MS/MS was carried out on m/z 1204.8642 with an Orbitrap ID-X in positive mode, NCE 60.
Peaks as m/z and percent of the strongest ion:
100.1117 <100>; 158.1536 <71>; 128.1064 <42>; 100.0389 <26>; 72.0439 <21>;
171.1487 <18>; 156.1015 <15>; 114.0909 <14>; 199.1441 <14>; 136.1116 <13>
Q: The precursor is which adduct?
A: [M+H]+
Q: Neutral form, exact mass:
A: 1203.8570
Q: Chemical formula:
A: C62H113N11O12
Q: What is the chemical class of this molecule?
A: Organic acids and derivatives > Peptidomimetics
Q: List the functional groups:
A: lactam, alcohol
Q: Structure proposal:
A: CCCCC(C)C(O)C1C(=O)NC(CC)C(=O)N(C)CC(=O)N(C)C(CC(C)C)C(=O)NC(C(C)C)C(=O)N(C)C(CC(C)C)C(=O)NC(C)C(=O)NC(C)C(=O)N(C)C(CC(C)C)C(=O)N(C)C(CC(C)C)C(=O)N(C)C(C(C)C)C(=O)N1C
Q: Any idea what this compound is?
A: Dihydrocyclosporin A
